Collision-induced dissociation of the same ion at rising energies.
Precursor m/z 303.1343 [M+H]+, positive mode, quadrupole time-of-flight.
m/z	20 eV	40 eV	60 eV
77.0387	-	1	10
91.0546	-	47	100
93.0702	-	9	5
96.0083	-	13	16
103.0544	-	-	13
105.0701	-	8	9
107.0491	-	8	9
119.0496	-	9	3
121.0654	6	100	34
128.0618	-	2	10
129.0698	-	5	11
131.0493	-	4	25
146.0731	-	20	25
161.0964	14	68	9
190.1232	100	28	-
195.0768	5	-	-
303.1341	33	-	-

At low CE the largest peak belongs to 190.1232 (C12H16NO+); by high CE, 91.0546 (C7H7+) is largest.
Question: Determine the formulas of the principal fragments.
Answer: 190.1232 C12H16NO+; 161.0964 C11H13O+; 146.0731 C10H10O+; 131.0493 C9H7O+; 129.0698 C10H9+; 121.0654 C8H9O+; 103.0544 C8H7+; 96.0083 C4H2NO2+
Question: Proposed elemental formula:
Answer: C16H18N2O4
Question: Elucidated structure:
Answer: COc1ccccc1C1CCCN1Cc1nc(C(=O)O)co1
